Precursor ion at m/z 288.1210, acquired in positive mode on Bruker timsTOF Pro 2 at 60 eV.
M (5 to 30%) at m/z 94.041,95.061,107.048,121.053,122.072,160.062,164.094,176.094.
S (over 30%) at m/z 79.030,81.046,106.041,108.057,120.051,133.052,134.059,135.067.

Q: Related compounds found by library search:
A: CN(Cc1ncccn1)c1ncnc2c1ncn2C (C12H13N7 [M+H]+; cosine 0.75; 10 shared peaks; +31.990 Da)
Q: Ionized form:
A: [M+H]+
Q: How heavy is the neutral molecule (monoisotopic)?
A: 287.1131
Q: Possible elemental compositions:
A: C7H16F3N7S (-1.0 ppm), C12H13N7O2 (+2.3 ppm), C9H23ClN3O3P (-9.9 ppm); 32 CHNOPSFCl formulas within 10 ppm
Q: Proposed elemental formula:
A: C12H13N7O2
Q: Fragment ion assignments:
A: 176.094 C8H10N5+, 135.067 C6H7N4+, 133.052 C6H5N4+, 81.046 C4H5N2+, 79.030 C4H3N2+
Q: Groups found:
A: amide, imidazole, pyrimidine
Q: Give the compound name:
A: 2-[6-(dimethylamino)-9H-purin-9-yl]-N-(1,2-oxazol-3-yl)acetamide
Q: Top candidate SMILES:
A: CN(C)c1ncnc2c1ncn2CC(=O)Nc1ccon1
